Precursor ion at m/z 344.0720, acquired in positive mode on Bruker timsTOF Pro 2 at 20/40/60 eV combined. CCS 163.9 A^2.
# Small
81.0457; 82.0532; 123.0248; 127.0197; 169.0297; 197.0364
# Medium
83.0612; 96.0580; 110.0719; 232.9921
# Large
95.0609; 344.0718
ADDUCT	[M+H]+
FORMULA	C13H14FN3O5S
SMILES	Cn1nccc1CNS(=O)(=O)c1ccc(OCC(=O)O)c(F)c1
